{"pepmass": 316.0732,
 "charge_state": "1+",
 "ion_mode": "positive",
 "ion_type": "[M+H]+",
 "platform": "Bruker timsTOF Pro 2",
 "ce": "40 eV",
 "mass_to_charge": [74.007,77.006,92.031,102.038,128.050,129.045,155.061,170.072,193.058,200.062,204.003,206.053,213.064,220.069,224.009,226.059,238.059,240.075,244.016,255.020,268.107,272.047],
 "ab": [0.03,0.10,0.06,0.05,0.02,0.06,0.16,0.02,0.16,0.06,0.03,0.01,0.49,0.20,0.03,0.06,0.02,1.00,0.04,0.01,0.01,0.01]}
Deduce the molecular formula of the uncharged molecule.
C13H12F3N3OS
What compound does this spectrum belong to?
4-[2-(trifluoromethyl)quinazolin-4-yl]-1lambda4-thiomorpholin-1-one
SMILES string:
C1CN(c2nc(C(F)(F)F)nc3ccccc23)CCS1=O
